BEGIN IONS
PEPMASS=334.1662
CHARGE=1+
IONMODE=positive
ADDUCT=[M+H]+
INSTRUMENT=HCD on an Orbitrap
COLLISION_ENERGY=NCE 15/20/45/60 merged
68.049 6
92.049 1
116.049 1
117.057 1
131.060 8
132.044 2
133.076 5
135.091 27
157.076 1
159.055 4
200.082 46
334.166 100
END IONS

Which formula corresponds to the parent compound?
C19H19N5O
SMILES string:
O=C(Nc1cc(C)nn1-c1ccccc1)c1cc(C)nc(C2CC2)n1
